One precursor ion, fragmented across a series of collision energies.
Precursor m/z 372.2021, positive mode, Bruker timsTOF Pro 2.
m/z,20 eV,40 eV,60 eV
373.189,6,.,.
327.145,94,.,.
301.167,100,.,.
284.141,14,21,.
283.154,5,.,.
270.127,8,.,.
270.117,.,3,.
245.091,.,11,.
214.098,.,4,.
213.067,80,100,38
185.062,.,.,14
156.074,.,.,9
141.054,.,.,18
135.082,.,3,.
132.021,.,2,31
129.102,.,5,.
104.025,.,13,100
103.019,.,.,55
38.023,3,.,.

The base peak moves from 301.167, C16H21N4O2+, at the lowest energy to 104.025, C5H2N3+, at the highest.
Adduct	[M+NH4]+
Fragments	327.145 C17H19N4O3+; 301.167 C16H21N4O2+; 284.141 C16H18N3O2+; 213.067 C12H9N2O2+; 104.025 C5H2N3+
Formula	C19H22N4O3
Smiles	Cc1ccc(-n2[nH]c(C(=O)NC3CCC(=O)NC34CCC4)cc2=O)cc1
